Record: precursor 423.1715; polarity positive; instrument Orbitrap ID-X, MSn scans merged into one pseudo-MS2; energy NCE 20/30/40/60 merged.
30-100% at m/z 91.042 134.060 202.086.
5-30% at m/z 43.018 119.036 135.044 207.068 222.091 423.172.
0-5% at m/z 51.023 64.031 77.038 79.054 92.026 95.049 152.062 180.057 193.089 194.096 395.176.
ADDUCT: [M+H-H2O]+
PRECURSOR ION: C27H23N2O3+
FRAGMENTS: 222.091 C15H12NO+; 207.068 C14H9NO+; 202.086 C12H12NO2+; 135.044 C8H7O2+; 134.060 C8H8NO+; 119.036 C7H5NO+; 91.042 C6H5N+; 77.038 C6H5+
FORMULA: C27H24N2O4
GROUPS: lactam; alcohol; methoxy; benzene ring
SMILES: COc1ccc(-c2nc(CN3C(=O)C(O)(c4ccc(C)cc4)c4ccccc43)c(C)o2)cc1
